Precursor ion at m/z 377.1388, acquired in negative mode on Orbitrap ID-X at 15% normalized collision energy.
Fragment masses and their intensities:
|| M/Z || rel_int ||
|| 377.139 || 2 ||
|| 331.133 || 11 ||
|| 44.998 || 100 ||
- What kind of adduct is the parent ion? [M+HCOO]-
- What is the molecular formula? C17H21ClN4O
- Proposed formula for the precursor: C18H22ClN4O3-
- What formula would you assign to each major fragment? 331.133 C17H20ClN4O-
- Characteristic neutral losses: CH2O2 (formic acid from the adduct) to 331.133
- Please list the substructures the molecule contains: amide, benzene ring, pyrrolidine, aryl chloride
- SMILES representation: CC(C)(C)NC(=O)C1CCN(c2cnc3cc(Cl)ccc3n2)C1
- Proper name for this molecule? N-tert-butyl-1-(6-chloroquinoxalin-2-yl)pyrrolidine-3-carboxamide
